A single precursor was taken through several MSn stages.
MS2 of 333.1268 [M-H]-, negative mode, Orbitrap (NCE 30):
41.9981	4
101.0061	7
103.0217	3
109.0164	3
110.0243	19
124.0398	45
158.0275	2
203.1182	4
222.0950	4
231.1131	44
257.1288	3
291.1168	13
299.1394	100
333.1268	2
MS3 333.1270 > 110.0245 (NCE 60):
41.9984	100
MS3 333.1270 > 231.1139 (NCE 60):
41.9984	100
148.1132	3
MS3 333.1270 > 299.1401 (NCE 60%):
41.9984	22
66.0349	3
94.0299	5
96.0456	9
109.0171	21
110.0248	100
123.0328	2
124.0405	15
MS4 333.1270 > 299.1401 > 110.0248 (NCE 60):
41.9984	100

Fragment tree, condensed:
C17H21N2O3S- -(C12H17NOS)-> C5H4NO2-
C17H21N2O3S- -(C4H6OS)-> C13H15N2O2-
C17H21N2O3S- -(H2S)-> C17H19N2O3- -(C12H15NO)-> C5H4NO2-
Which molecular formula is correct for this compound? C17H22N2O3S. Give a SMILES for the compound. CCCCc1ccc(NC(=O)CN2C(=O)CSC(C)C2=O)cc1. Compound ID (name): N-(4-butylphenyl)-2-(2-methyl-3,5-dioxothiomorpholin-4-yl)acetamide.
